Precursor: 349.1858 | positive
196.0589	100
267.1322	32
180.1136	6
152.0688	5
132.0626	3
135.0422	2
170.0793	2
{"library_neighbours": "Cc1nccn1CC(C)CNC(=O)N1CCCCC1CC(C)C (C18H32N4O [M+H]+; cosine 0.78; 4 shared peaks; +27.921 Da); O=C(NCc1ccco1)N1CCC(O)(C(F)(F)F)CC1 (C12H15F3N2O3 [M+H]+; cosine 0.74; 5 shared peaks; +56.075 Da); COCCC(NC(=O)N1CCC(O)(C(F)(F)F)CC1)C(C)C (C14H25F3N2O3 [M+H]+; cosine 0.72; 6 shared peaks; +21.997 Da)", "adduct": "[M+H]+", "formula": "C15H23F3N4O2", "smiles": "Cc1nccn1CC(C)CNC(=O)N1CCC(O)(C(F)(F)F)CC1", "instrument": "Bruker timsTOF Pro 2", "collision_energy": "40 eV", "ccs": "181.3"}
